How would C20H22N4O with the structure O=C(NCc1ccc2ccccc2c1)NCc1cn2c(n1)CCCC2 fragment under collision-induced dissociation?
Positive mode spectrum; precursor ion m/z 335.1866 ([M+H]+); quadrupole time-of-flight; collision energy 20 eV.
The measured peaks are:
strong (>30%): 135.0921 [C8H11N2+] 152.1188 [C8H14N3+]
medium (5-30%): 165.1144 [C8H13N4+] 178.0980 [C9H12N3O+] 335.1876 [C20H23N4O+]
Ion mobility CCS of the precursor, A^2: 181.7
